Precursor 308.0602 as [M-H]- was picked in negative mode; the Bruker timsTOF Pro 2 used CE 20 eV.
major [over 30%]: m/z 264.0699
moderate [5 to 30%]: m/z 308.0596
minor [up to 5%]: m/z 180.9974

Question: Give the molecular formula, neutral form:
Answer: C14H15NO5S
Question: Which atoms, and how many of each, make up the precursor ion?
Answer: C14H14NO5S-
Question: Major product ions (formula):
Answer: 264.0699 C13H14NO3S-, 180.9974 C8H5O3S-
Question: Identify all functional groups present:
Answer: carboxylic acid, sulfonamide, benzene ring, pyrrolidine, furan
Question: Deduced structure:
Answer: CC1CN(S(=O)(=O)c2cccc3ccoc23)CC1C(=O)O
